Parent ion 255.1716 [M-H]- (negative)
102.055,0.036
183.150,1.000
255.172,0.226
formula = C13H24N2O3
precursor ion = C13H23N2O3-
rdbe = 3
smiles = CCCN1CCCCC1C(=O)N(C)CCC(=O)O
instrument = Bruker timsTOF Pro 2
collision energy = 20 eV
ccs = 166.6
